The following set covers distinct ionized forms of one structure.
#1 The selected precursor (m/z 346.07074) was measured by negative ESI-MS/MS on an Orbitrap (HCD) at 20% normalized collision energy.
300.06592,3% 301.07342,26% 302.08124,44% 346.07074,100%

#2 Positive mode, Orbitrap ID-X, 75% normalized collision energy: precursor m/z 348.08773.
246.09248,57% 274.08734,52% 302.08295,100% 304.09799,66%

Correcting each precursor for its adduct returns 347.0780 from 346.07074 as [M-H]-, 347.0805 from 348.08773 as [M+H]+.
Formula: C20H13NO5. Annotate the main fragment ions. from the [M-H]- precursor, 302.08124 C19H12NO3-, 301.07342 C19H11NO3-. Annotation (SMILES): Nc1ccc2c(c1)C1(OC2=O)c2ccc(O)cc2Oc2cc(O)ccc21. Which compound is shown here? 6-Aminofluorescein.
